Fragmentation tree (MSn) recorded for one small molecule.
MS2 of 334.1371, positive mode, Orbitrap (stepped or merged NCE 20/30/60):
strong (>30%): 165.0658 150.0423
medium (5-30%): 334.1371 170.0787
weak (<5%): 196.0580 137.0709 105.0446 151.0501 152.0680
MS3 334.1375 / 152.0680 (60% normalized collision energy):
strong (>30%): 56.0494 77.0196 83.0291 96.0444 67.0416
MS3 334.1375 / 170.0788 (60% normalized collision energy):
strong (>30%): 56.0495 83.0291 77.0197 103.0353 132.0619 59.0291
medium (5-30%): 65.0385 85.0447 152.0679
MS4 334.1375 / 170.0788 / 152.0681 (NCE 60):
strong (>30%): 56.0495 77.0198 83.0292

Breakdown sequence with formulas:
C14H19F3N3O3+, minus C8H10N2O3 gives C6H9F3N+
C14H19F3N3O3+, minus C8H8N2O2 gives C6H11F3NO+, minus H2O gives C6H9F3N+
Adduct	[M+H]+
Formula	C14H18F3N3O3
Smiles	COc1ncc(C)cc1NC(=O)N1CCC(O)(C(F)(F)F)CC1
